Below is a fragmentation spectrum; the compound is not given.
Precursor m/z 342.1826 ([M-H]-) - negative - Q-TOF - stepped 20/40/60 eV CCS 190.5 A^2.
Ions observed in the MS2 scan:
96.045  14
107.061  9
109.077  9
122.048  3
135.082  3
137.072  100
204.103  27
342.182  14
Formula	C19H25N3O3
Smiles	c1(O)cc(C(C)C)ccc1C(=O)N1CCOCC1c1c(C)n[nH]c1C
